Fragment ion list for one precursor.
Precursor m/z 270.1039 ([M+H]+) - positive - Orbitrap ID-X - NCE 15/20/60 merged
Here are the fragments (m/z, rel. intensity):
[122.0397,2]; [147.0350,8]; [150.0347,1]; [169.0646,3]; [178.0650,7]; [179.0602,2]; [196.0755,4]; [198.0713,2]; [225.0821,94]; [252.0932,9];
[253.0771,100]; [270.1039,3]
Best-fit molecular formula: C15H12FN3O. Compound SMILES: NC1N=C(c2ccccc2)c2cccc(F)c2NC1=O.
